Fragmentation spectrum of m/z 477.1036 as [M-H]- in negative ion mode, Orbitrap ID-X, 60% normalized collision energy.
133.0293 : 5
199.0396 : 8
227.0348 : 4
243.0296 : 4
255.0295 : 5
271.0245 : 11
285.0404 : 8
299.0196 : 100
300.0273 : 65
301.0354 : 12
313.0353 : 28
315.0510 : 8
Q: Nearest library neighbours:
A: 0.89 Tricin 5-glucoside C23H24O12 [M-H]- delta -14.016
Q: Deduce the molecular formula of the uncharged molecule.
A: C22H22O12
Q: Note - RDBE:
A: 12
Q: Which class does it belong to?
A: Phenylpropanoids and polyketides > Flavonoids
Q: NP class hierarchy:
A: Shikimates and Phenylpropanoids; Flavonoids; Flavones
Q: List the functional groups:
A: phenol; alcohol; methoxy; glycoside; benzene ring
Q: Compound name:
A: Nepitrin
Q: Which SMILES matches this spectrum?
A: COc1c(OC2OC(CO)C(O)C(O)C2O)cc2oc(-c3ccc(O)c(O)c3)cc(=O)c2c1O
Q: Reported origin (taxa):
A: Salvia rosmarinus, Pentanema britannicum, Salvia officinalis, Salvia tomentosa, among others
